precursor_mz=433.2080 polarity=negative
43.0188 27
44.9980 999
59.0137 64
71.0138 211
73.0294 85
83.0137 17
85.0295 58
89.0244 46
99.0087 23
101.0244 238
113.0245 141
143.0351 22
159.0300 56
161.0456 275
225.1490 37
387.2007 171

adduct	[M+HCOO]-
formula	C19H32O8
fragments	387.2007 C19H31O8-, 161.0456 C6H9O5-, 101.0244 C4H5O3-, 71.0138 C3H3O2-, 44.9980 CHO2-
class	Terpene glycosides
groups	ketone, alcohol, glycoside
smiles	C1(OC2OC(CO)C(O)C(O)C2O)C(C)=C(CCC(C)=O)C(C)(C)CC1O
instrument	Orbitrap ID-X
collision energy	NCE 30
